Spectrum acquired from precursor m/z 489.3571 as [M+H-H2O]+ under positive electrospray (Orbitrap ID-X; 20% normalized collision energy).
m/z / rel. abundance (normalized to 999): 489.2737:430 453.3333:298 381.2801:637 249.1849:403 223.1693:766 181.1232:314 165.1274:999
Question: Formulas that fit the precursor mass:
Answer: C30H50O6 (-0.7 ppm), C26H47ClN8 (-1.6 ppm), C34H50OS (+4.2 ppm); 29 CHNOPSFCl formulas within 5 ppm
Question: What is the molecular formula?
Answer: C30H50O6
Question: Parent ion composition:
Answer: C30H49O5+
Question: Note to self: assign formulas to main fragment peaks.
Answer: 381.2801 C26H37O2+, 223.1693 C14H23O2+, 165.1274 C11H17O+
Question: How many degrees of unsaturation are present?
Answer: 6
Question: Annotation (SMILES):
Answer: CC1CC(C(O)C(C)(C)O)OC2CC3(C)C4(C)CCC5C(C)(C)C(=O)CCC5(C)C4CCC3(O)C12O
